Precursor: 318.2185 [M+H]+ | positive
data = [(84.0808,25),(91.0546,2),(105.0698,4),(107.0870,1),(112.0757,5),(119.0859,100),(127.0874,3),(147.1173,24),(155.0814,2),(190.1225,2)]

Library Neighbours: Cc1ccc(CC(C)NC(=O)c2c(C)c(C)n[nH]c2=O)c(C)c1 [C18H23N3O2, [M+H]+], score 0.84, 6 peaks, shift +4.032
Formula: C18H27N3O2
Fragments: 147.1173 C11H15+; 119.0859 C9H11+; 112.0757 C6H10NO+; 105.0698 C8H9+; 84.0808 C5H10N+
Rdbe: 7
Smiles: Cc1ccc(CC(C)NC(=O)C2CCCN(C(N)=O)C2)c(C)c1
Instrument: Bruker timsTOF Pro 2
Collision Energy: 40 eV
Ccs: 173.1
